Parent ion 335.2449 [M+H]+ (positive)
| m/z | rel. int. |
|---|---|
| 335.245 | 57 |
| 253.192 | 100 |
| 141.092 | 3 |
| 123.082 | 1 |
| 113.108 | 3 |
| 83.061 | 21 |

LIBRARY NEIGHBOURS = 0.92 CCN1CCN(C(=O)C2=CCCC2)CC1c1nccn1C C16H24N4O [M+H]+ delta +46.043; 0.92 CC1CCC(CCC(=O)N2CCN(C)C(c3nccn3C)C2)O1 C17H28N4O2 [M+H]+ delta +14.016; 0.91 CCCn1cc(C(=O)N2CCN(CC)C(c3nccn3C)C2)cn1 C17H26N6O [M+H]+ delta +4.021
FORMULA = C18H30N4O2
SMILES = CCN1CCN(C(=O)CCC2CCC(C)O2)CC1c1nccn1C
INSTRUMENT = Bruker timsTOF Pro 2
COLLISION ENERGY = 20 eV
CCS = 175.5
